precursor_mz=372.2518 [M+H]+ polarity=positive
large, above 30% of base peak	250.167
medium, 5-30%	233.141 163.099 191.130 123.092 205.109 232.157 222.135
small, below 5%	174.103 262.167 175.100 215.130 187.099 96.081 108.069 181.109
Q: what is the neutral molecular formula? C19H29N7O. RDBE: 9. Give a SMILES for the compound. CNC(=O)c1nc(C)c(C)c(N2CCC(NCc3nc(C(C)C)c[nH]3)C2)n1. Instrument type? Bruker timsTOF Pro 2. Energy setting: 40 eV. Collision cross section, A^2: 192.2.
